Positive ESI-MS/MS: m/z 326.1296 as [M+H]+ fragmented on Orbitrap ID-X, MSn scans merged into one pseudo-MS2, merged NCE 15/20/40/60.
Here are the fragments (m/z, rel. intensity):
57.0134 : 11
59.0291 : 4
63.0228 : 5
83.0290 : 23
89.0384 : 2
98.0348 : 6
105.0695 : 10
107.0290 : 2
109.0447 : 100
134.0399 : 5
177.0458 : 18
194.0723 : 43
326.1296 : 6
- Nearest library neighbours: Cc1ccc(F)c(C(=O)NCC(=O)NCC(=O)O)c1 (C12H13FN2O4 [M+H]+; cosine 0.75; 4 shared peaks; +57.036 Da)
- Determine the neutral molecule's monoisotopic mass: 325.1227
- Formulas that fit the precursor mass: C18H16FN3O2 (-1.0 ppm), C12H24ClN3O3S (-1.1 ppm), C13H16F5N3O (+3.0 ppm); 24 CHNOPSFCl formulas within 5 ppm
- Which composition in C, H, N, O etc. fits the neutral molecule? C18H16FN3O2
- Assigned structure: Cc1ccc(CC(=O)Nc2nnc(Cc3ccc(F)cc3)o2)cc1
